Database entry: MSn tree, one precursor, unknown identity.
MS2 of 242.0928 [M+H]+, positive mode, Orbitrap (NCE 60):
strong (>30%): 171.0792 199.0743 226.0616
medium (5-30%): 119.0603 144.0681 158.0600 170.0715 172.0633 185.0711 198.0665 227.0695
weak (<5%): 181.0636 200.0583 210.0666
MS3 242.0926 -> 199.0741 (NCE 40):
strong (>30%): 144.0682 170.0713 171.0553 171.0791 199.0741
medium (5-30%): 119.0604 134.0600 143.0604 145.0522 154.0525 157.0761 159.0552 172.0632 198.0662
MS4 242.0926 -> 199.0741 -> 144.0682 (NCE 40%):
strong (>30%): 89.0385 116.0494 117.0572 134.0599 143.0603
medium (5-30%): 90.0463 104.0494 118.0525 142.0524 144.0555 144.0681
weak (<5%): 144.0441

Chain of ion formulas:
C13H12N3O2+ -(C2H3O)-> C11H9N3O+ -(C2HNO)-> C9H8N2+
1. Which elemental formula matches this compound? C13H11N3O2
2. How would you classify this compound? Indoles and derivatives / Indolines
3. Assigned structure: COc1ccc2c(c1)C(=Cc1cnc[nH]1)C(=O)N2
